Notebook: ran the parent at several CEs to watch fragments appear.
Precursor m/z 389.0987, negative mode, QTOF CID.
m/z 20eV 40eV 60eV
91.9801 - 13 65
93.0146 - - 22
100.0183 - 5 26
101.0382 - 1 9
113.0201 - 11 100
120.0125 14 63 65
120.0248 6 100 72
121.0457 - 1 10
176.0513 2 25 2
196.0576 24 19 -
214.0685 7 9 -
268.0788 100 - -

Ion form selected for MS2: [M-H]-. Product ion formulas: 268.0788 C13H12F2NO3-; 196.0576 C10H8F2NO-; 176.0513 C10H7FNO-; 120.0248 C7H3FN-; 120.0125 C3H6NO2S-; 93.0146 C6H2F-; 91.9801 CH2NO2S-. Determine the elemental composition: C16H20F2N2O5S. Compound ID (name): 3-{N-[(2,3-difluorophenyl)methyl]-3-(1,1-dioxo-1lambda6,2-thiazolidin-2-yl)propanamido}propanoic acid. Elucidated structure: C(CC(=O)N(CCC(=O)O)Cc1cccc(F)c1F)N1CCCS1(=O)=O.
